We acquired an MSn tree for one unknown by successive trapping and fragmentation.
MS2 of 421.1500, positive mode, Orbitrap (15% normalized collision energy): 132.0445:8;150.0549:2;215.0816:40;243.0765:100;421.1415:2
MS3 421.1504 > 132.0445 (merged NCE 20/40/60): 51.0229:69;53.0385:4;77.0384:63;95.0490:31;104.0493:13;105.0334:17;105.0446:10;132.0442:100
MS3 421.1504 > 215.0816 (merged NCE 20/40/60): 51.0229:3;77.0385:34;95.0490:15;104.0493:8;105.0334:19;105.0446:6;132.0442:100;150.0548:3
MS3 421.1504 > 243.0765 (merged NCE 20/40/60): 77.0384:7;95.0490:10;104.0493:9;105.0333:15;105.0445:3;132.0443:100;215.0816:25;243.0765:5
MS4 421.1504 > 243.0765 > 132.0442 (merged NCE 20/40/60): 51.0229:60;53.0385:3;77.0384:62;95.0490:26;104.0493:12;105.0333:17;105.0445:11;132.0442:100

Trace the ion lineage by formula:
C22H21N4O5+ -(C10H10N2O3)-> C12H11N2O2+
1. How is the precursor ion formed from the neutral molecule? [M+H]+
2. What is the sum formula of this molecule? C22H20N4O5
3. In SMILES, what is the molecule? COc1ccc(OC)c(-c2noc(Cn3c(=O)n(C4CC4)c(=O)c4ccccc43)n2)c1
